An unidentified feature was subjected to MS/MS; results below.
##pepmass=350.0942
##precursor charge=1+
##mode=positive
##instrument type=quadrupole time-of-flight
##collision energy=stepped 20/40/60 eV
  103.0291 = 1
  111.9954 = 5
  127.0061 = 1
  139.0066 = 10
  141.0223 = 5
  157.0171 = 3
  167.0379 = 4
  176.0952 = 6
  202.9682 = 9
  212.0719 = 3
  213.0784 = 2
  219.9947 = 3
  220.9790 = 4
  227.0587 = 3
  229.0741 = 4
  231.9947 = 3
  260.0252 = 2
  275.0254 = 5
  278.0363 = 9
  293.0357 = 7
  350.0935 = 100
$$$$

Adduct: [M+H]+
Neutral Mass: 349.0863
Precursor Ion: C13H21ClN3O4S+
Fragments: 278.0363 C9H13ClN3O3S+; 275.0254 C10H12ClN2O3S+; 231.9947 C7H7ClN3O2S+; 202.9682 C6H4ClN2O2S+; 111.9954 C5H3ClN+
Formula: C13H20ClN3O4S
Rdbe: 5
Groups: alcohol; sulfonamide; pyridine; aryl chloride
Smiles: O=S(=O)(NCC1CCOC1)c1cnc(NCCCO)c(Cl)c1
